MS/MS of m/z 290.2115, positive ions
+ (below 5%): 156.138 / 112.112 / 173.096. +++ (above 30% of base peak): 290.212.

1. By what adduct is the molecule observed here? [M+H]+
2. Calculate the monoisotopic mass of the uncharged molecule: 289.2042
3. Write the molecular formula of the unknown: C18H27NO2
4. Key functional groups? alcohol; tertiary amine; benzene ring; piperidine
5. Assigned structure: CC1CCCN(CC(O)COc2ccc3c(c2)CCC3)C1
6. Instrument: Orbitrap ID-X
7. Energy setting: NCE 20%
